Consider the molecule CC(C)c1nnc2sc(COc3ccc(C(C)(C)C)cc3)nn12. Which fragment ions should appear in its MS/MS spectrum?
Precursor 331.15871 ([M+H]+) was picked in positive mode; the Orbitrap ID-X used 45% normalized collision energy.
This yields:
57.06963 6 C4H9+
132.04431 4
140.02731 7
142.04292 7
144.05855 4
155.05078 55
167.03821 8 C6H7N4S+
182.06187 100 C7H10N4S+
